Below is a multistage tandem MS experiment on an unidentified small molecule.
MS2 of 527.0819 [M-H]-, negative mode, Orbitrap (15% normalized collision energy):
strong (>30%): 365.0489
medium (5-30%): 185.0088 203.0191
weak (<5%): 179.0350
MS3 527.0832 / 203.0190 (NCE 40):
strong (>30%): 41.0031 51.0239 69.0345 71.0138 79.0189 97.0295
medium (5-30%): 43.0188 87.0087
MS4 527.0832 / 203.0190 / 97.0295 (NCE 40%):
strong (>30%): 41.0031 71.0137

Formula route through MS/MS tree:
C25H19O13-, minus C18H12O6 gives C7H7O7-, minus C2H2O5 gives C5H5O2-
formula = C25H20O13
np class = Shikimates and Phenylpropanoids / Phenylpropanoids (C6-C3) / Cinnamic acids and derivatives
name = (2S,3R,4R)-3,4-bis[[(E)-3-(3,4-dihydroxyphenyl)prop-2-enoyl]oxy]-3,4-dihydro-2H-pyran-2,6-dicarboxylic acid
smiles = O=C(C=Cc1ccc(O)c(O)c1)OC1C=C(C(=O)O)OC(C(=O)O)C1OC(=O)C=Cc1ccc(O)c(O)c1
